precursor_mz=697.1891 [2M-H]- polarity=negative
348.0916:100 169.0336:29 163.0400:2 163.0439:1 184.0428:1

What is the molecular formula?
C17H19NO5S
Structure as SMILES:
CCc1ccccc1S(=O)(=O)NC(Cc1ccc(O)cc1)C(=O)O
Which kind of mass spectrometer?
Bruker timsTOF Pro 2
Energy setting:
40 eV
CCS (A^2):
247.1
